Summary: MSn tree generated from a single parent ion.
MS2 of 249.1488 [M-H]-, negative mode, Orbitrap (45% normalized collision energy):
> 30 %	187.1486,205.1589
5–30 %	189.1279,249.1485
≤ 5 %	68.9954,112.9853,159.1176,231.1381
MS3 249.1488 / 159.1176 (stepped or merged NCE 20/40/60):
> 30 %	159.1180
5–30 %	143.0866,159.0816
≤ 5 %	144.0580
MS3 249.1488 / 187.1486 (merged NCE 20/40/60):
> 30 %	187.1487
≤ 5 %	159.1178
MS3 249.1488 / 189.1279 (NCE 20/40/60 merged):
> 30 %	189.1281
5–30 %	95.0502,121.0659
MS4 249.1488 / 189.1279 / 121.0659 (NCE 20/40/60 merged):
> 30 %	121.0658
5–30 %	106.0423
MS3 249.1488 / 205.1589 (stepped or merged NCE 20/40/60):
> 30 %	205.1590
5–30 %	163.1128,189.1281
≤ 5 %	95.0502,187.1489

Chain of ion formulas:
C15H21O3-, minus C3H6O3 gives C12H15-
C15H21O3-, minus CH2O3 gives C14H19-
C15H21O3-, minus C2H4O2 gives C13H17O-, minus C5H8 gives C8H9O-
C15H21O3-, minus CO2 gives C14H21O-
{"formula": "C15H22O3", "smiles": "CC1CCC2C(C(=O)O)=CC3(O)CC(C)(C)CC123"}
